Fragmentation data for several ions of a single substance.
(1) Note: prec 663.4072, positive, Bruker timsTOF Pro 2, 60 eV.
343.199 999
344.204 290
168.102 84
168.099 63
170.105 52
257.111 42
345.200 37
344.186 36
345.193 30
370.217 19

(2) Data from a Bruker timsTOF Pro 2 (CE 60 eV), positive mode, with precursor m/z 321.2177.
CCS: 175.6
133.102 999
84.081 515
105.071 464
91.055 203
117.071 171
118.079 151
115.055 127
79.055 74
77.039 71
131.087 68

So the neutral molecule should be 320.2090 from 663.4072 as [2M+Na]+; 320.2104 from 321.2177 as [M+H]+.
FORMULA: C18H28N2O3
FRAGMENTS: from the [2M+Na]+ precursor, 343.199 C18H28N2NaO3+; 170.105 C8H14N2O2+; 168.102 C9H14NO2+; 168.099 C7H15NNaO2+
SMILES: Cc1cc(C)c(CNC(=O)N2CCCC(OCCO)C2)c(C)c1
